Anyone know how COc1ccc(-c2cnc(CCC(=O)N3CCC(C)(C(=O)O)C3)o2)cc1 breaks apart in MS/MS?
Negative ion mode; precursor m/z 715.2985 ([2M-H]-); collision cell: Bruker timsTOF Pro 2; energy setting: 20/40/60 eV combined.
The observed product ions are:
128.071	11
202.087	3
245.093	6
313.156	6
357.146	100
